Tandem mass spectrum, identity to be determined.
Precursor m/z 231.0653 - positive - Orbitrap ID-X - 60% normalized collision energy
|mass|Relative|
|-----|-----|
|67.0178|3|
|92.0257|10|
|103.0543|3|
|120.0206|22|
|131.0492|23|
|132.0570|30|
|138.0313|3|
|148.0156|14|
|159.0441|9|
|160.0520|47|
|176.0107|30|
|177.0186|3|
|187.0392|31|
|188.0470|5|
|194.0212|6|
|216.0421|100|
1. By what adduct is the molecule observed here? [M+H]+
2. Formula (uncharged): C13H10O4
3. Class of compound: Benzopyrans / 1-benzopyrans
4. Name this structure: Visnagin
5. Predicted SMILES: o1ccc2c(OC)c3c(=O)cc(C)oc3cc12
6. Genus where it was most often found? Ammi
